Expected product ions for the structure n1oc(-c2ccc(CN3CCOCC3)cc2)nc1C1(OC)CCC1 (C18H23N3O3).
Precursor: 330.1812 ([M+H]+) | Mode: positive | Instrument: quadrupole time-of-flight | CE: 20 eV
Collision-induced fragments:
mz;int;ion
86.0611;23;C4H8NO+
116.0502;42;C8H6N+
159.0560;188;C9H7N2O+
204.1028;66;
215.0822;67;C12H11N2O2+
228.0902;55;C13H12N2O2+
243.1136;243;C14H15N2O2+
246.1247;999;C13H16N3O2+
330.1821;995;C18H24N3O3+
Ion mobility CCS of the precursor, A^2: 193.1
